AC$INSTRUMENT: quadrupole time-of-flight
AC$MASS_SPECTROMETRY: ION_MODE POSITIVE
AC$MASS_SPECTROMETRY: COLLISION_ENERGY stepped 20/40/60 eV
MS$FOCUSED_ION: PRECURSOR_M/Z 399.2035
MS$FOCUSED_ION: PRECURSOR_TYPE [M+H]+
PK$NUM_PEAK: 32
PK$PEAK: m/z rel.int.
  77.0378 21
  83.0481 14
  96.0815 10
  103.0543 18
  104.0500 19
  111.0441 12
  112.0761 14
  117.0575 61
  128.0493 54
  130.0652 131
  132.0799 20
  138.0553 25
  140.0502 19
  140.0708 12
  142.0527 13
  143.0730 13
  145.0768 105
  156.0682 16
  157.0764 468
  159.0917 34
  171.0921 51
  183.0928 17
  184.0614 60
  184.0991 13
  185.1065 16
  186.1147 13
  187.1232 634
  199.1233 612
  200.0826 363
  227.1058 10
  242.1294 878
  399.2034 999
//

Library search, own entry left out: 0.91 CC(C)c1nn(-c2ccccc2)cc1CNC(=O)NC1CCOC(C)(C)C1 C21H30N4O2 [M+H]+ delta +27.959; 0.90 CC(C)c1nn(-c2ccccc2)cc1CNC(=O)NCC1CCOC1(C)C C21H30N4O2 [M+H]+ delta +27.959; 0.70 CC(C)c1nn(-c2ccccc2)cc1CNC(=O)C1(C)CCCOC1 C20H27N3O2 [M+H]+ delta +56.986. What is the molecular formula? C21H26N4O4. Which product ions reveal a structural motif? 77.0378 = phenyl. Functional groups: carboxylic acid, urea, benzene ring, pyrrolidine, pyrazole. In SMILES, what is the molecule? CC(C)c1nn(-c2ccccc2)cc1CNC(=O)N1CC2COCC2(C(=O)O)C1.
